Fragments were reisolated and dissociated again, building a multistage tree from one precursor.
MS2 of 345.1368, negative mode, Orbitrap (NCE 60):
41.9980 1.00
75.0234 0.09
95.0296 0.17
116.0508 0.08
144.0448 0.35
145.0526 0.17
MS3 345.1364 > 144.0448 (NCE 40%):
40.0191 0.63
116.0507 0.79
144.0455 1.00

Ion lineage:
C17H18FN4O3- -(C8H12FN3O2)-> C9H6NO-
Q: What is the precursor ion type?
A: [M-H]-
Q: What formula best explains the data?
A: C17H19FN4O3
Q: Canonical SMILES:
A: Cc1c(NC(=O)N2CC(=O)N(C)C(C)C2)noc1-c1ccccc1F
